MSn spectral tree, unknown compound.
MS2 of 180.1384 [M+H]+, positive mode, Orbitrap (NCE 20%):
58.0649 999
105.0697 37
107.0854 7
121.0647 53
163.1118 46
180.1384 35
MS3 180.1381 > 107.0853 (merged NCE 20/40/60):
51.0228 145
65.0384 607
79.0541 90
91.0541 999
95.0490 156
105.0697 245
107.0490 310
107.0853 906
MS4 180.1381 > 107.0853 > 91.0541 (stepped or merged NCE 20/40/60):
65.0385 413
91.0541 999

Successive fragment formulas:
C11H18NO+ -(C3H7NO)-> C8H11+ -(CH4)-> C7H7+
Assigned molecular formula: C11H17NO. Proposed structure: c1(OCC(C)N)c(C)cccc1C. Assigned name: Mexiletine.
